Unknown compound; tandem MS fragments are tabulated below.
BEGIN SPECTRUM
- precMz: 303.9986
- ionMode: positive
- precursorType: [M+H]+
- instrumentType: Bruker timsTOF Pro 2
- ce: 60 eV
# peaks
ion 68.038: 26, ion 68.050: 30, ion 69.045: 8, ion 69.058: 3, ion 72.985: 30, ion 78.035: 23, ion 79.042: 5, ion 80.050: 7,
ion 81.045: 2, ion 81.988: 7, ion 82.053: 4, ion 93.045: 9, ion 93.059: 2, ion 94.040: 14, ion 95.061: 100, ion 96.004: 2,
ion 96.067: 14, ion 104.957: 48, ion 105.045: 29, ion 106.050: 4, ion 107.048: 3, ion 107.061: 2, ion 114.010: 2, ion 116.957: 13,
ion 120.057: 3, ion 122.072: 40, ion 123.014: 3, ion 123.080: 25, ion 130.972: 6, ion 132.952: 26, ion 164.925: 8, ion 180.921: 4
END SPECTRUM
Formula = C10H10ClN3O2S2
Smiles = O=S(=O)(c1sccc1Cl)N1CCCc2n[nH]cc21
Name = 4-[(3-chlorothiophen-2-yl)sulfonyl]-2H,4H,5H,6H,7H-pyrazolo[4,3-b]pyridine
